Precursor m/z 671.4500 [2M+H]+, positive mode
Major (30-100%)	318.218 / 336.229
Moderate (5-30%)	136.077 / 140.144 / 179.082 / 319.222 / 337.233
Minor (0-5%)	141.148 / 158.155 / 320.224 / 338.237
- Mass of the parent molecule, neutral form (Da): 335.2209
- Top-ranked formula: C18H29N3O3
- What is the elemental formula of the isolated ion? C36H59N6O6+
- Give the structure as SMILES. COc1cnccc1C(C)NC(=O)N(C)CC1(O)CCCCCC1
- MS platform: Bruker timsTOF Pro 2
- CE: 40 eV
- CCS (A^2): 263.8
